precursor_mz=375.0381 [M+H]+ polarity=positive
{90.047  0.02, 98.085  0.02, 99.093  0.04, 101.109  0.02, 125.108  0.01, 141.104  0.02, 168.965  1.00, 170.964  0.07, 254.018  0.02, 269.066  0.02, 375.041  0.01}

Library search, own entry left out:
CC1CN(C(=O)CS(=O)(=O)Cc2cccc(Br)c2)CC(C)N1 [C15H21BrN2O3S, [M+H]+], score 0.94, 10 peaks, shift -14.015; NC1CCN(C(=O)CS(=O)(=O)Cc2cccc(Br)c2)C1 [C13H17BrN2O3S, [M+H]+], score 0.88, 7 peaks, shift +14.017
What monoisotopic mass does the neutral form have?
374.0300
Elemental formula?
C14H19BrN2O3S
Best-matching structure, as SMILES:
CC1CN(C(=O)CS(=O)(=O)Cc2cccc(Br)c2)CCN1
MS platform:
Bruker timsTOF Pro 2
CE:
40 eV
CCS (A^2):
174.8
